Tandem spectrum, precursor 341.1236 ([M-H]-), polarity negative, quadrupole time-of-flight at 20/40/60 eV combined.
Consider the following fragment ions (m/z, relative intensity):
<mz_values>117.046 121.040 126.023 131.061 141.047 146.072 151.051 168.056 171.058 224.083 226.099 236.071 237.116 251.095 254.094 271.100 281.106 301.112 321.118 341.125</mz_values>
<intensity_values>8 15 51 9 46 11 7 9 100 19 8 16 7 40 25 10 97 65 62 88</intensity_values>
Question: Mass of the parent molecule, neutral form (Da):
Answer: 342.1304
Question: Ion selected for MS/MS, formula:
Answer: C15H16F3N4O2-
Question: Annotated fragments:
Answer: 301.112 C15H14FN4O2-, 281.106 C15H13N4O2-, 171.058 C7H8FN2O2-
Question: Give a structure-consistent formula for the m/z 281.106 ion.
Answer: C15H13N4O2-
Question: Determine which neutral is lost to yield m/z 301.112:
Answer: F2H2
Question: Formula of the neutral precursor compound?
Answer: C15H17F3N4O2
Question: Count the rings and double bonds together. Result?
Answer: 8
Question: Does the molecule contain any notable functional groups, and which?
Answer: amide; tertiary amine; benzene ring; morpholine; imidazole; trifluoromethyl
Question: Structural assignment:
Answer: O=C(NCc1nc2ccccc2[nH]1)C1COCCN1CC(F)(F)F
